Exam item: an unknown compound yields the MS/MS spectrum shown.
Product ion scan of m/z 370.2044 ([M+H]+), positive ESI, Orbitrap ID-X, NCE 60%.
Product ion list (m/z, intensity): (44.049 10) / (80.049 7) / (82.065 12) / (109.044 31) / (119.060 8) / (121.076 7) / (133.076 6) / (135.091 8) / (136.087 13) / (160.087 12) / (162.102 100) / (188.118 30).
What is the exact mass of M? 369.1965. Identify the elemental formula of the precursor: C20H25FN5O+. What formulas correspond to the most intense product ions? 188.118 C11H14N3+, 162.102 C9H12N3+, 160.087 C9H10N3+, 136.087 C7H10N3+, 135.091 C8H11N2+, 109.044 C7H6F+, 82.065 C5H8N+, 44.049 C2H6N+. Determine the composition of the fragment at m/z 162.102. C9H12N3+. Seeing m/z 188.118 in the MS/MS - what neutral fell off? C9H11FN2O. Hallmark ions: 109.044 = fluorobenzyl. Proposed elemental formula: C20H24FN5O. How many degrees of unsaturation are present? 11. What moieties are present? amide; tertiary amine; aniline nitrogen; benzene ring; piperazine; aryl fluoride. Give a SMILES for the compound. O=C(CN1CCN(c2ccc(C3CC3)nn2)CC1)NCc1ccc(F)cc1.
